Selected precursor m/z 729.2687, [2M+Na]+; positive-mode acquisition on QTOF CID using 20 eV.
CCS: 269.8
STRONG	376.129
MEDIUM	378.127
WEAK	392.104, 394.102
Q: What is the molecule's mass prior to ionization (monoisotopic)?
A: 353.1394
Q: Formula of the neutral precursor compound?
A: C18H24ClNO4
